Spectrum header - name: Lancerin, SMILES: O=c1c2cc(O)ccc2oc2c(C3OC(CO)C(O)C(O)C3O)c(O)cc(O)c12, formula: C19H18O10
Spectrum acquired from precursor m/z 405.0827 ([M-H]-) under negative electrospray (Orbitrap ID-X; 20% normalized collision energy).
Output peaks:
405.0802;100|285.0392;63|315.0496;17
